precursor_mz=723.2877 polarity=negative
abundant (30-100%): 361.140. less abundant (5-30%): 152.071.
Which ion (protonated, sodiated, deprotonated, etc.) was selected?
[2M-H]-
Empirical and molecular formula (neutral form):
C18H22N2O6
What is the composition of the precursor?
C36H43N4O12-
Label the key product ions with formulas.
361.140 C18H21N2O6-; 152.071 C8H10NO2-
Rings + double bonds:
9
Which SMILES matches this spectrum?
COc1cc(OC)cc(N2CC(C(=O)N3CCC(C(=O)O)C3)CC2=O)c1
Name:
1-[1-(3,5-dimethoxyphenyl)-5-oxopyrrolidine-3-carbonyl]pyrrolidine-3-carboxylic acid
Instrument:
Bruker timsTOF Pro 2
Which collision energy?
40 eV
Collision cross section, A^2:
257.1
